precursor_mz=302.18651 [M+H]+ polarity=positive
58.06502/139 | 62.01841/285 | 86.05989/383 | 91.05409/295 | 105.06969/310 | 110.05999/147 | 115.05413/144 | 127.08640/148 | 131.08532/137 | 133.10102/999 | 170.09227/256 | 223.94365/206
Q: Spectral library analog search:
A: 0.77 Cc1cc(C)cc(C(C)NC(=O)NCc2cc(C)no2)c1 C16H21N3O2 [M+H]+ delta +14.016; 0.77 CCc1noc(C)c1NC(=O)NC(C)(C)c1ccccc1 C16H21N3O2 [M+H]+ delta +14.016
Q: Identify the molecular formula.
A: C17H23N3O2
Q: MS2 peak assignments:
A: 170.09227 C7H12N3O2+; 133.10102 C10H13+; 131.08532 C10H11+; 127.08640 C6H11N2O+; 115.05413 C9H7+; 110.05999 C6H8NO+; 105.06969 C8H9+; 91.05409 C7H7+
Q: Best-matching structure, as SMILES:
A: CCc1onc(C)c1NC(=O)NC(C)c1cc(C)cc(C)c1
Q: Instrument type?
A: Orbitrap ID-X, MSn scans merged into one pseudo-MS2
Q: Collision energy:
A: NCE 15/20/40/60 merged
